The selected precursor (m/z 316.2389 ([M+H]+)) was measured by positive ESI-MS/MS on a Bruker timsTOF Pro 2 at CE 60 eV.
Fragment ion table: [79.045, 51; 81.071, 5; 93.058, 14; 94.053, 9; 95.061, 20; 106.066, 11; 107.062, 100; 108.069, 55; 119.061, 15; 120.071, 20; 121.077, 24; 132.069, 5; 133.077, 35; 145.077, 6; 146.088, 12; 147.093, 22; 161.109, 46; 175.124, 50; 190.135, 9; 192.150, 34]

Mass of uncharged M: 315.2311
Any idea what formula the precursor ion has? C19H30N3O+
Which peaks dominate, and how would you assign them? 175.124 C11H15N2+, 161.109 C10H13N2+, 133.077 C8H9N2+, 108.069 C6H8N2+, 107.062 C6H7N2+
What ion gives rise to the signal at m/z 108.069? C6H8N2+
Loss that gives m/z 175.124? C8H15NO
Based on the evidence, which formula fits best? C19H29N3O
What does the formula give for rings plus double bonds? 7
Which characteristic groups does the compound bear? amide; aniline nitrogen; pyridine; piperidine
Which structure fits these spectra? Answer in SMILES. O=C(CCC1CCCC1)NCC1CCN(c2ccncc2)CC1
What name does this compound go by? 3-cyclopentyl-N-{[1-(pyridin-4-yl)piperidin-4-yl]methyl}propanamide
